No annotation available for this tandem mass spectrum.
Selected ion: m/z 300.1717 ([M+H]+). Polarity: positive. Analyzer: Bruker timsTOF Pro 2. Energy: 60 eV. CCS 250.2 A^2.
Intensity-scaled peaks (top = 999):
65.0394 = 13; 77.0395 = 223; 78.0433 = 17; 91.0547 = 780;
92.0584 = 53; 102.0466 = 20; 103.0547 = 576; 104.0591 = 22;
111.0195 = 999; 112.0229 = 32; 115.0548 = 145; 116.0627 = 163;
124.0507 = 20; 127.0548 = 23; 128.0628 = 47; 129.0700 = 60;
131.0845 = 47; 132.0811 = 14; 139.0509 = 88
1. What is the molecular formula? C17H21N3O2
2. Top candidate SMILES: CCOc1cc(C(=O)N(C)CC2(c3ccccc3)CC2)n[nH]1
